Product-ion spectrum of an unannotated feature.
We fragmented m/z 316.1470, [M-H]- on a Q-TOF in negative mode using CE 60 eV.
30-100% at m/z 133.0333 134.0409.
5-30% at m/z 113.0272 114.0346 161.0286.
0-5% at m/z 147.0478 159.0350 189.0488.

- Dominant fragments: 161.0286 C9H4FNO-; 134.0409 C8H5FN-; 133.0333 C8H4FN-; 114.0346 C8H4N-; 113.0272 C8H3N-
- Which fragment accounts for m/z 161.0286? C9H4FNO-
- Neutral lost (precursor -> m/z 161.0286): C8H15N2O
- What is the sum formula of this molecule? C17H20FN3O2
- Functional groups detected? amide, lactam, benzene ring, indole, aryl fluoride
- Elucidated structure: CCCN1CCCN(C(=O)c2cc3c(F)cccc3[nH]2)CC1=O
